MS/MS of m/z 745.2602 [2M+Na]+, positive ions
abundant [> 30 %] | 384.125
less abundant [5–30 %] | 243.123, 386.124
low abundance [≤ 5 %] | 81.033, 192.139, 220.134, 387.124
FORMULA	C19H23NO4S
FRAGMENTS	384.125 C19H23NNaO4S+; 220.134 C13H18NO2+
NAME	1-{5-[(benzenesulfonyl)methyl]furan-2-carbonyl}azocane
SMILES	O=C(c1ccc(CS(=O)(=O)c2ccccc2)o1)N1CCCCCCC1
INSTRUMENT	Bruker timsTOF Pro 2
COLLISION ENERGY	60 eV
CCS	265.3
